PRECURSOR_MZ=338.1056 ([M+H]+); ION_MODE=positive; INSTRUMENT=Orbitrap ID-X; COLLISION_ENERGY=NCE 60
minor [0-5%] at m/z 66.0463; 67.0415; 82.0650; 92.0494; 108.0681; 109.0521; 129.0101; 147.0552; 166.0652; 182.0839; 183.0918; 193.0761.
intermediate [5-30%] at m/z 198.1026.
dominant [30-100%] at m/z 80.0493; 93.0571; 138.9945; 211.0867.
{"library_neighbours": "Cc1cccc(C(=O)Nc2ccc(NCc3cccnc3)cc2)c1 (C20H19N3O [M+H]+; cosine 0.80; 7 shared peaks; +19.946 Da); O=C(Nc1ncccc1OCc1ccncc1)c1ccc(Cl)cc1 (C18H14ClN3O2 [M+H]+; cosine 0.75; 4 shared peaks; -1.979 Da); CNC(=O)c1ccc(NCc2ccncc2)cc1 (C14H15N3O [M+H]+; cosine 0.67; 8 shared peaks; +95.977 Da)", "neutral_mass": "337.0982", "formula": "C19H16ClN3O", "fragments": "211.0867 C13H11N2O+, 198.1026 C12H12N3+, 138.9945 C7H4ClO+, 93.0571 C6H7N+, 80.0493 C5H6N+", "groups": "amide; aniline nitrogen; benzene ring; pyridine; aryl chloride", "smiles": "O=C(Nc1cccc(NCc2ccncc2)c1)c1ccccc1Cl"}
